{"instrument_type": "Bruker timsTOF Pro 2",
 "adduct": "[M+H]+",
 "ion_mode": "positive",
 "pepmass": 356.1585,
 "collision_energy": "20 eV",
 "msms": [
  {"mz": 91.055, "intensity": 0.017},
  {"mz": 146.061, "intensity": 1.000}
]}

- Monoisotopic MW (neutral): 355.1508
- Candidate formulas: C17H20F3N3O2 (+1.3 ppm), C14H21F4N3O3 (-1.9 ppm), C12H27ClN5O3P (-7.8 ppm), C15H19F6N3 (+8.2 ppm), C13H16F3N9 (+8.9 ppm); 59 CHNOPSFCl formulas within 10 ppm
- Which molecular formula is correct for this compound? C17H20F3N3O2
- Output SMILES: COc1ccc(CNC2CCC(C(F)(F)F)N(C(C)=O)C2)cc1C#N
